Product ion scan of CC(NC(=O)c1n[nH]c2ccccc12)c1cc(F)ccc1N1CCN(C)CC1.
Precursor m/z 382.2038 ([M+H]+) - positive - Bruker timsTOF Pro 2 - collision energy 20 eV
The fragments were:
Large, > 30 % at m/z 221.145 382.205.
Medium, 5–30 % at m/z 188.082 195.129.
Small, ≤ 5 % at m/z 145.040 178.103.
Ion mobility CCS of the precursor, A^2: 191.3
